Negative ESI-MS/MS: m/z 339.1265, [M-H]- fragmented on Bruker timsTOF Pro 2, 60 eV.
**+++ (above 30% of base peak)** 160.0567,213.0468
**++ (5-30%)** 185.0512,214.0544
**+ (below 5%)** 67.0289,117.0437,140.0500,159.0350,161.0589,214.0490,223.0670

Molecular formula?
C18H17FN4O2
Which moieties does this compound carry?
amide, alcohol, benzene ring, pyridine, pyrazole, aryl fluoride
Inferred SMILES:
Cc1nc2cc(F)ccc2cc1C(=O)NC1CC(O)C1n1cccn1
Give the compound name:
7-fluoro-N-[(1S,2R,3R)-3-hydroxy-2-(1H-pyrazol-1-yl)cyclobutyl]-2-methylquinoline-3-carboxamide
